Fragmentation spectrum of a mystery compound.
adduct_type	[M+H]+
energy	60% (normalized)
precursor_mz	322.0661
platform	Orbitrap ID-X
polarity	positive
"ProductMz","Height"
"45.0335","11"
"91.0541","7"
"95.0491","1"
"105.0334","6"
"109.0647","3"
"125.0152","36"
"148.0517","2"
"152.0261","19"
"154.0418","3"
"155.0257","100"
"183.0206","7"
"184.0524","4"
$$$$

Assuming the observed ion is [M+H]+, M is 322.0661 - 1.0073 = 321.0588 Da.
Formula: C16H16ClNO2S, -0.6 ppm, RDBE 9 (one of 37 candidates at 5 ppm).
Key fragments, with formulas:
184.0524 C9H11ClNO+, loss of C7H6OS
183.0206 C9H8ClO2+, loss of C7H9NS
155.0257 C8H8ClO+, loss of C8H9NOS
152.0261 C8H7ClN+, loss of C8H10O2S
125.0152 C7H6Cl+, loss of C9H11NO2S; chlorobenzyl
91.0541 C7H7+, loss of C9H10ClNO2S; benzyl/tropylium
45.0335 C2H5O+, loss of C14H12ClNOS
Structure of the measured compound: clopidogrel, C16H16ClNO2S, COC(=O)C(c1ccccc1Cl)N1CCc2sccc2C1.
Which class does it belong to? Organic acids and derivatives > Carboxylic acids and derivatives > Amino acids, peptides, and analogues
